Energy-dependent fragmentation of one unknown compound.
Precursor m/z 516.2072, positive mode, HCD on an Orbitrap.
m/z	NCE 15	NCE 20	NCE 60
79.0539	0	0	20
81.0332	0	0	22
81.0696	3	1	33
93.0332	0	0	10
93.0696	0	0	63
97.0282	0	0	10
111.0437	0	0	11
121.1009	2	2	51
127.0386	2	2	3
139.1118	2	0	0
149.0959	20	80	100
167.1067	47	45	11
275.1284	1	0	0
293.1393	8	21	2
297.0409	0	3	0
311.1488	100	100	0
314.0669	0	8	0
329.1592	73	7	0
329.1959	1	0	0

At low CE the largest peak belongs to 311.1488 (C16H23O6+); by high CE, 149.0959 (C10H13O+) is largest.
Adduct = [M+NH4]+
Fragments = 329.1592 C16H25O7+; 311.1488 C16H23O6+; 293.1393 C16H21O5+; 167.1067 C10H15O2+; 149.0959 C10H13O+; 121.1009 C9H13+; 111.0437 C6H7O2+; 93.0696 C7H9+
Formula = C23H30O12
Class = Lipids and lipid-like molecules > Saccharolipids
Smiles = CC(C)(O)C1CC=C(C(=O)OCC2OC(Oc3c(O)cc(C(=O)O)cc3O)C(O)C(O)C2O)CC1
